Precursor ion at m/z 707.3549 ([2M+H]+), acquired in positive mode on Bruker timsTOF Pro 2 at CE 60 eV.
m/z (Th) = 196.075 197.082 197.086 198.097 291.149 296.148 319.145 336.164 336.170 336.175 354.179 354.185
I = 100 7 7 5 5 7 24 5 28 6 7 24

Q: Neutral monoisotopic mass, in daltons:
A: 353.1739
Q: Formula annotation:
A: C20H23N3O3
Q: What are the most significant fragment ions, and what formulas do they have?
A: 336.170 C20H22N3O2+; 319.145 C20H19N2O2+; 196.075 C13H10NO+
Q: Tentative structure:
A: C1(O)(CC(N)=O)CCCN(C(=O)c2cncc(-c3ccc(C)cc3)c2)C1
